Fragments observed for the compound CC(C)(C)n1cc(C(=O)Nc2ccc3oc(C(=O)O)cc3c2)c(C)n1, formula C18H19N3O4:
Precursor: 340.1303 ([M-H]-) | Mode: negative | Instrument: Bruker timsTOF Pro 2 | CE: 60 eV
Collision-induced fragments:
81.0466:34[C4H5N2-] 131.0378:100[C8H5NO-] 158.0237:11[C9H4NO2-] 183.0102:9 183.0165:3 240.0694:5
Ion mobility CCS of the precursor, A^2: 200.5
